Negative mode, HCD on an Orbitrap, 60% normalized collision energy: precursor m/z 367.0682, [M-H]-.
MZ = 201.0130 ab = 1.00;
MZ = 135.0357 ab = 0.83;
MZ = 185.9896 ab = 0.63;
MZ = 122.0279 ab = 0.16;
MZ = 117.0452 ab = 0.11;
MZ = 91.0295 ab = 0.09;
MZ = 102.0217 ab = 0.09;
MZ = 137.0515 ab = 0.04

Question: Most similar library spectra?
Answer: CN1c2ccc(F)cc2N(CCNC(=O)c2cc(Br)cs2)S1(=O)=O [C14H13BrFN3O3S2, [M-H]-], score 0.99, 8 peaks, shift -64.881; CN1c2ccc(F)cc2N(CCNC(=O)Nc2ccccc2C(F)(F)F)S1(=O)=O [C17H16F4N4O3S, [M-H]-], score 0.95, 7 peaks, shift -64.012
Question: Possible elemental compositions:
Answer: C15H14F2N4O3S (0.0 ppm), C9H22ClN2O9P (+0.9 ppm), C8H20ClF2N6O2PS (-2.1 ppm); 77 CHNOPSFCl formulas within 5 ppm
Question: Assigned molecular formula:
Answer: C15H14F2N4O3S
Question: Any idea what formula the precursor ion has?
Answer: C15H13F2N4O3S-
Question: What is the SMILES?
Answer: CN1c2ccc(F)cc2N(CCNC(=O)c2ccncc2F)S1(=O)=O
